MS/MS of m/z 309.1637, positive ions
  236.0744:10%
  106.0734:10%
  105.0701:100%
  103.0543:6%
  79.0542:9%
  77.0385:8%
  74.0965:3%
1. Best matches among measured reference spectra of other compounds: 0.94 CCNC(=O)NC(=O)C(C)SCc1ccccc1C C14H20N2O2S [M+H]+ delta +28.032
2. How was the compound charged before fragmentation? [M+H]+
3. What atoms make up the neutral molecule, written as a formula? C16H24N2O2S
4. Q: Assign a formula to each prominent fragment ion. 236.0744 C12H14NO2S+; 105.0701 C8H9+; 103.0543 C8H7+; 79.0542 C6H7+; 77.0385 C6H5+
5. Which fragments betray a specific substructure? 77.0385 = phenyl
6. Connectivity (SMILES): Cc1ccc(CSCC(=O)NCC(=O)NC(C)(C)C)cc1
7. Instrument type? Bruker timsTOF Pro 2
8. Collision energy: 20/40/60 eV combined
9. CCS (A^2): 172.8
